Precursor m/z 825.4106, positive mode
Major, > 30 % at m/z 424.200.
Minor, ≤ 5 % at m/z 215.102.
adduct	[2M+Na]+
neutral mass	401.2103
formula	C25H27N3O2
fragments	424.200 C25H27N3NaO2+
instrument	Bruker timsTOF Pro 2
collision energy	60 eV
ccs	291.1
